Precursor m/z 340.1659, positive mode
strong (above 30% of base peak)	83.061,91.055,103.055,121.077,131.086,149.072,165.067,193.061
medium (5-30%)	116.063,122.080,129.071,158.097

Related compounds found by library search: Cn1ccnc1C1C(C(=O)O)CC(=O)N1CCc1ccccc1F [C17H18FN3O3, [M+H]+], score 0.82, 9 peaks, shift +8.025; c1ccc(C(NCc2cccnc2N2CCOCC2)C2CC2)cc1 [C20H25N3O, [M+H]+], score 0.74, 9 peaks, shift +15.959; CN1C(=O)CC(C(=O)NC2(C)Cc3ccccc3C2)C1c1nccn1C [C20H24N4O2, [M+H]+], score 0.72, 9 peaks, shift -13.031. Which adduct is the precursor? [M+H]+. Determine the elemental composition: C19H21N3O3. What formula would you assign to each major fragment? 165.067 C8H9N2O2+, 121.077 C7H9N2+, 83.061 C4H7N2+. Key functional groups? carboxylic acid; lactam; benzene ring; imidazole. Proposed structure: Cn1ccnc1C1C(C(=O)O)CC(=O)N1CC1(c2ccccc2)CC1. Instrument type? Bruker timsTOF Pro 2. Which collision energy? 40 eV. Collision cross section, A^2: 175.2.
